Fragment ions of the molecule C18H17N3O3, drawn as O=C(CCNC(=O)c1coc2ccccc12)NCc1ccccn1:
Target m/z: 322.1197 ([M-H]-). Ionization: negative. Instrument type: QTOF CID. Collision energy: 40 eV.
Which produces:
[92.0521,3.7] [93.0451,2.4] [105.0474,9.3] [107.0607,4.2] [117.0344,100.0] [133.0399,15.8] [149.0728,54.1] [160.0392,3.2]
CCS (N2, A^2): 175.3
